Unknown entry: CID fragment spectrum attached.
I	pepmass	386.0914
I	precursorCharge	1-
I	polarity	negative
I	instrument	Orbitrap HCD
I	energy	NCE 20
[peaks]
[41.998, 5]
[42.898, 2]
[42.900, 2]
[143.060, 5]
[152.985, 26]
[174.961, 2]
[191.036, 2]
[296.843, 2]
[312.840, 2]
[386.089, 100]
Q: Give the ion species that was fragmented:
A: [M-H]-
Q: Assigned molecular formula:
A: C19H18ClN3O4
Q: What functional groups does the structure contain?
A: carbamate; benzene ring; pyridine; piperidine; aryl chloride
Q: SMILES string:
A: C1(=O)Nc2nc(Cl)ccc2C2(CCN(C(=O)OCc3ccccc3)CC2)O1
